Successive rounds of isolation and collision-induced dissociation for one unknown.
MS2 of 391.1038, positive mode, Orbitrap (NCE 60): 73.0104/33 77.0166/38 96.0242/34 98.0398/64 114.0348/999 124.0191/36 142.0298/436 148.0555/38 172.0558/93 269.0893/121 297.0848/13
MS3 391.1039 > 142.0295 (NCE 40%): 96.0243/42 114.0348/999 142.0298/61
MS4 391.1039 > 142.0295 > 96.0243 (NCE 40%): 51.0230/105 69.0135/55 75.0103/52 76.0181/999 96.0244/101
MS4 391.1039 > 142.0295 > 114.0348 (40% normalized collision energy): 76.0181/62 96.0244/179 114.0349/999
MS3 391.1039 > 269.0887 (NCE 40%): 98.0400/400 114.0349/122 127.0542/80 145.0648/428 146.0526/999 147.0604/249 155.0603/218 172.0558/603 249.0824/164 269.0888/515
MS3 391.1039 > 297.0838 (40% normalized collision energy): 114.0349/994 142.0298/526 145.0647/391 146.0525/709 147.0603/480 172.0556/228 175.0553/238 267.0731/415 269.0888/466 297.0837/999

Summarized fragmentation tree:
C18H17F2N4O2S+ -(C2H6N2O2S)-> C16H11F2N2+
C18H17F2N4O2S+ -(CH6N2OS)-> C17H11F2N2O+
Question: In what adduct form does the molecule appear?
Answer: [M+H]+
Question: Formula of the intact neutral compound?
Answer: C18H16F2N4O2S
Question: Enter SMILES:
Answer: NC1=NC2(c3cc(NC(=O)c4ccc(F)cn4)ccc3F)COCC2CS1
